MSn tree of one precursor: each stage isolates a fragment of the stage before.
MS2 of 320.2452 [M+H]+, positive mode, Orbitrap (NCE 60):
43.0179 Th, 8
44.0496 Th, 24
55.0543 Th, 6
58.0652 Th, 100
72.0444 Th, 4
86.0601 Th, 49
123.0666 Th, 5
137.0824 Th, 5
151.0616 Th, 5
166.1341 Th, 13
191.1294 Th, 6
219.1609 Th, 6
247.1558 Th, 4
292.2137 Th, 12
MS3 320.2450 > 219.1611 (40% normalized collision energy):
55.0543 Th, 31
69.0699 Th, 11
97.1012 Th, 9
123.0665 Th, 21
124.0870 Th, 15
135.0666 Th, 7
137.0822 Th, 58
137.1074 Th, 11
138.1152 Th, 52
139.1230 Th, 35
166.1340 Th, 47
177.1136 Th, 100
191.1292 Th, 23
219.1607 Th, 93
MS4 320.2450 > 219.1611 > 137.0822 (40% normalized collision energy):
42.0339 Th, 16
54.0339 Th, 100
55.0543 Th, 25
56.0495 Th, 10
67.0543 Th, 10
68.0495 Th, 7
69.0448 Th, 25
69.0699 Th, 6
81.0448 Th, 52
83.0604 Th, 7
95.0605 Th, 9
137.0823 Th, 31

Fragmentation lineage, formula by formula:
C17H30N5O+ -(C5H11NO)-> C12H19N4+ -(C6H10)-> C6H9N4+
Give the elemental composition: C17H29N5O. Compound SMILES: C1(C)CC(C)CN(c2nnc(C3CCC3)n2CC(=O)N(C)C)C1.
